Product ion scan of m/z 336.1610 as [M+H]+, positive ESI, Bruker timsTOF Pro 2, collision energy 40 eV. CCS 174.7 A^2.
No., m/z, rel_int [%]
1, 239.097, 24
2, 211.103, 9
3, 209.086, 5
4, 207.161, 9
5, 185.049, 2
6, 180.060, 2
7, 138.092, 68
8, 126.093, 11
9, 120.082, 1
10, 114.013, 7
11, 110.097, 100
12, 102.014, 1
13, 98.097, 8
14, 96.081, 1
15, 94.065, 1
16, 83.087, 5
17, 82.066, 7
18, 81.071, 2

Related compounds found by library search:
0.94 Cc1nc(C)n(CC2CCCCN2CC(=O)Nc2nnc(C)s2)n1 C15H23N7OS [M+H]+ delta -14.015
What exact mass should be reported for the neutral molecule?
335.1528
Proposed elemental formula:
C14H21N7OS
Structure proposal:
Cc1nc(C)n(CC2CCCCN2CC(=O)Nc2nncs2)n1
